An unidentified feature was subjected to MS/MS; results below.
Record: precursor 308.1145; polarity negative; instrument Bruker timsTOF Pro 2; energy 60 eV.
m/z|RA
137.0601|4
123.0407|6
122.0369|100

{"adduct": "[M-H]-", "formula": "C15H19NO6", "smiles": "COc1cc(C)ccc1OCC(=O)N1CCOCC1C(=O)O"}
